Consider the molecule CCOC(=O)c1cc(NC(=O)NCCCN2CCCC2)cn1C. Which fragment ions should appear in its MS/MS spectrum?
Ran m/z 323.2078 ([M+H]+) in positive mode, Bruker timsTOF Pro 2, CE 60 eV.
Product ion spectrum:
84.0810/999(C5H10N+) 95.0608/319(C5H7N2+) 112.1123/265(C7H14N+) 123.0558/711(C6H7N2O+) 139.0509/595(C6H7N2O2+) 149.0349/526(C7H5N2O2+) 155.1180/467(C8H15N2O+) 167.0823/199(C8H11N2O2+)
Collision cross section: 186.3
